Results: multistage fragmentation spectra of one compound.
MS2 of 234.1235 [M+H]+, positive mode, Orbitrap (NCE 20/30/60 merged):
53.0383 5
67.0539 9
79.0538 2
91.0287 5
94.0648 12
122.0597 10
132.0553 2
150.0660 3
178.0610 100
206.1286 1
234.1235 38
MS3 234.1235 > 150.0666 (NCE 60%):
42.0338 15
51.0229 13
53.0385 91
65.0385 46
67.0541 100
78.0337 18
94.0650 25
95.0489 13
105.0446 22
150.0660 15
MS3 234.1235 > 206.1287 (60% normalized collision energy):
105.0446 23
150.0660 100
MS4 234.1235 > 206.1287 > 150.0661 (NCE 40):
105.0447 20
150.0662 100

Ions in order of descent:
C12H16N3O2+ -(C5H8O)-> C7H8N3O+
C12H16N3O2+ -(CO)-> C11H16N3O+ -(C4H8)-> C7H8N3O+
1. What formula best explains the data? C12H15N3O2
2. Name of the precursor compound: 1-(butan-2-yl)-6-methyl-1H-pyrazolo[3,4-b]pyridine-4-carboxylic acid
3. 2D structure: c1nn(C(C)CC)c2nc(C)cc(C(=O)O)c12
